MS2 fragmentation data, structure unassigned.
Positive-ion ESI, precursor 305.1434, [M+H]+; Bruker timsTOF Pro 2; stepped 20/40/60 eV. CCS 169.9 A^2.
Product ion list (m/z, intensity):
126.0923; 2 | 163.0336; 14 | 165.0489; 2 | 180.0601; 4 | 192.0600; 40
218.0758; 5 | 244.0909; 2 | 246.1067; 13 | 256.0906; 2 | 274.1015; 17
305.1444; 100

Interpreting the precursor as [M+H]+ gives M = 305.1434 - 1.0073, i.e. 304.1361 Da.
My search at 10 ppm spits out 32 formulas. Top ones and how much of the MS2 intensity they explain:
C10H23F2N2O4P -0.7 ppm, 98%
C15H20N4OS +1.1 ppm, 100%
C14H22ClFN2O2 +2.4 ppm, 98%
C13H22FN2O3P +3.0 ppm, 100%
C8H17FN10S +6.2 ppm, 96%
Result: C15H20N4OS (+1.1 ppm, RDBE 8). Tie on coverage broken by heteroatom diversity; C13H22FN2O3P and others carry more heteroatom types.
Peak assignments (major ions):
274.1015 C14H16N3OS+, loss of methylamine (CH5N)
246.1067 C13H16N3S+, loss of C2H5NO
218.0758 C11H12N3S+, loss of C4H9NO
192.0600 C9H10N3S+, loss of C6H11NO
163.0336 C8H7N2S+, loss of C7H14N2O
Substructure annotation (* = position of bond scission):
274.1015 *C(=O)C1CCN(c2ncnc3sc(C)c(C)c23)CC1
246.1067 *C1CCN(c2ncnc3sc(C)c(C)c23)CC1
163.0336 *c1ncnc2sc(C)c(C)c12
Output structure C1(C(=O)NC)CCN(c2ncnc3sc(C)c(C)c23)CC1, formula C15H20N4OS.
